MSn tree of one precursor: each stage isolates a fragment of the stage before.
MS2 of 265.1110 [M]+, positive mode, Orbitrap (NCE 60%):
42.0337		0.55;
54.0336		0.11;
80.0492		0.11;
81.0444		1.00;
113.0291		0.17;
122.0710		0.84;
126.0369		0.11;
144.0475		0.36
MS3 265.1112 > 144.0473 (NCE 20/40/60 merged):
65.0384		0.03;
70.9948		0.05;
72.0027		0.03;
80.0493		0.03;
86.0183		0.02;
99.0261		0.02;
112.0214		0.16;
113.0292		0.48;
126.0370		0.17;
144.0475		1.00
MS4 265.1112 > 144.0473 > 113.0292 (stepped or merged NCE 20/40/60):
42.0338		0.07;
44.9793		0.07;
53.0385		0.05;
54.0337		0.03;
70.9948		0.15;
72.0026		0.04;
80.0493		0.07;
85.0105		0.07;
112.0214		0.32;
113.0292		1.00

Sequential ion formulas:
C12H17N4OS+ -(C6H7N3)-> C6H10NOS+ -(CH3O)-> C5H7NS+
Anyone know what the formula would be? C12H17N4OS+. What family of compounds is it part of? Organoheterocyclic compounds > Diazines > Pyrimidines and pyrimidine derivatives. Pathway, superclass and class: Alkaloids; Nicotinic acid alkaloids; Pyridine alkaloids. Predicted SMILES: c1(C)c(CCO)sc[n+]1Cc1cnc(C)nc1N. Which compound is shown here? thiamine. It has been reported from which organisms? Escherichia coli, Homo sapiens, Trigonella foenum-graecum, among others.
